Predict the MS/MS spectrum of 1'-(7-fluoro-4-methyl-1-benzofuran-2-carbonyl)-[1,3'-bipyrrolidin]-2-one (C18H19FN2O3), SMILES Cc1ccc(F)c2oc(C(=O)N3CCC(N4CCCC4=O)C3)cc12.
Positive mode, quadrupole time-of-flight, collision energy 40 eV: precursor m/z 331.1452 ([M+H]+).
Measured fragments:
69.034 21 C4H5O+
70.065 25 C4H8N+
95.086 48 C7H11+
110.097 61 C7H12N+
120.081 26
121.045 112 C8H6F+
126.092 43 C7H12NO+
138.092 147
177.035 999 C10H6FO2+
181.098 40
246.093 22 C14H13FNO2+
CCS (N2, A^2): 177.1
